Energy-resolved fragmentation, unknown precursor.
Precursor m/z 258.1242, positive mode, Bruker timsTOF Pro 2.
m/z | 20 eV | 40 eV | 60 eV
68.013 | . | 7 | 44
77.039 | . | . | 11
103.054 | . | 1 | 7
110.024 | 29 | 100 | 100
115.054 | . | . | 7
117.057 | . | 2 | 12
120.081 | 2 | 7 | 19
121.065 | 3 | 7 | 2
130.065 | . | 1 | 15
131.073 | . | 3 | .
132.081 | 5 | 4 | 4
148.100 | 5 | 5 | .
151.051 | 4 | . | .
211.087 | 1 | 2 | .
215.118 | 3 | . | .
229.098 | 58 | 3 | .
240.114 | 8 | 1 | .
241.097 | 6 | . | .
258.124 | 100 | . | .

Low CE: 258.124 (C14H16N3O2+) most intense. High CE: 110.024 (C5H4NO2+) most intense.
1. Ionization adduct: [M+H]+
2. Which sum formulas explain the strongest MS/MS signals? 229.098 C13H13N2O2+, 130.065 C9H8N+, 120.081 C8H10N+, 117.057 C8H7N+, 110.024 C5H4NO2+, 77.039 C6H5+, 68.013 C3H2NO+
3. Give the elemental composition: C14H15N3O2
4. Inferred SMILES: Cc1ocnc1C(=O)Nc1ccc2c(c1)CNCC2
